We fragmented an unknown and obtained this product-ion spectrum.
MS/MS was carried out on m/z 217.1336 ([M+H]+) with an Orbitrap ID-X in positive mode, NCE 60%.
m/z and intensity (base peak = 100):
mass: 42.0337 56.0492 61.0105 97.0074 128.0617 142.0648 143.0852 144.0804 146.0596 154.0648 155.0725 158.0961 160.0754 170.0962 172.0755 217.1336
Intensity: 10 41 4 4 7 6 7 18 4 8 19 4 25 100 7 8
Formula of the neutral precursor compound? C13H16N2O
Elucidated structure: c1(C)ccc2c(c1)NC(=O)C21CCNCC1
